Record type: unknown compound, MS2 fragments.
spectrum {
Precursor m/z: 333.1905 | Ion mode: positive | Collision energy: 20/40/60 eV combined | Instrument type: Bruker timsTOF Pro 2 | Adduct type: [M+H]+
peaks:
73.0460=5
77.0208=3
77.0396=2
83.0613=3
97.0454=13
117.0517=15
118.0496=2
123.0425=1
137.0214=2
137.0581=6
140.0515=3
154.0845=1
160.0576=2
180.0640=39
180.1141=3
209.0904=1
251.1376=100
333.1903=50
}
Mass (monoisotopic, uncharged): 332.1824. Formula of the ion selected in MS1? C15H24F3N4O+. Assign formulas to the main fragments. 251.1376 C11H18F3N2O+, 180.0640 C7H9F3NO+, 117.0517 C6H7F2+. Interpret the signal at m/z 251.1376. C11H18F3N2O+. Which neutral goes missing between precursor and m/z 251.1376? C4H6N2. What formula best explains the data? C15H23F3N4O. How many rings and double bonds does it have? 5. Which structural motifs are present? urea, imidazole, trifluoromethyl. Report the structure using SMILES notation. Cc1nccn1CC(C)CNC(=O)N1CC(C)(CC(F)(F)F)C1.
